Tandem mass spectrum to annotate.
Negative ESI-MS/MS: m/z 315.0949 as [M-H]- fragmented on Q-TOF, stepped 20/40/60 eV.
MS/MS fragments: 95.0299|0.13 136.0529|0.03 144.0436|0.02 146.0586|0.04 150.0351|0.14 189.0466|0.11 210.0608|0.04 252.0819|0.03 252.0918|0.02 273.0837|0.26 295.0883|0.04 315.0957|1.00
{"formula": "C17H14F2N2O2", "smiles": "c1(F)ccc(C2CC(=O)N(Cc3ccccc3F)C(=O)N2)cc1"}
